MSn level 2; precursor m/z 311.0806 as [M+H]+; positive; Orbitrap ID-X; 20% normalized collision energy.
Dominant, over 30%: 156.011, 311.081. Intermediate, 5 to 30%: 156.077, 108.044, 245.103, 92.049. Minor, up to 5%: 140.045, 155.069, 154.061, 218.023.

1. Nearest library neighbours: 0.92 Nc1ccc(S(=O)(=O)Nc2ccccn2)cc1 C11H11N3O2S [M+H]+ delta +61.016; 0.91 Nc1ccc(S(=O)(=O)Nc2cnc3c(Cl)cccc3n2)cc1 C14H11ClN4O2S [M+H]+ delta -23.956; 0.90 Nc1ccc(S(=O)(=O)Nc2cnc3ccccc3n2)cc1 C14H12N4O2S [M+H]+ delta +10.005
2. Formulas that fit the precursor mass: C12H14N4O4S (-0.8 ppm), C15H10F4N2O (+1.3 ppm), C13H7FN8O (+2.1 ppm), C12H11F5N2O2 (-2.4 ppm), C13H15FN4S2 (+3.6 ppm); 34 CHNOPSFCl formulas within 5 ppm
3. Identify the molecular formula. C12H14N4O4S
4. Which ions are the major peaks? 156.077 C6H10N3O2+, 156.011 C6H6NO2S+, 92.049 C6H6N+
5. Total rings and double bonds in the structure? 8
6. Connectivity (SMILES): COc1ncnc(NS(=O)(=O)c2ccc(N)cc2)c1OC
7. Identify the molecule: Sulfadoxine
